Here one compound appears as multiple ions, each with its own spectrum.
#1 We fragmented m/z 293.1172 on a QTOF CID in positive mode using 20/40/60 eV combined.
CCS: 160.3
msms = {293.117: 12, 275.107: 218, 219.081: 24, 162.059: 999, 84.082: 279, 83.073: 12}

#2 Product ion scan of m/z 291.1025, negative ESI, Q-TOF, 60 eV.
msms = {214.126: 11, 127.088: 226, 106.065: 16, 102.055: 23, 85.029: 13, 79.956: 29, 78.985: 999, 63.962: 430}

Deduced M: 292.1099 from 293.1172 as [M+H]+, 292.1098 from 291.1025 as [M-H]-.
1. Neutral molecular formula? C11H20N2O5S
2. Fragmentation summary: from the [M-H]- precursor, 127.088 C6H11N2O-, 78.985 CH3O2S-, 63.962 O2S-
3. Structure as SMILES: CC(CNC(=O)C1CCCCN1S(C)(=O)=O)C(=O)O
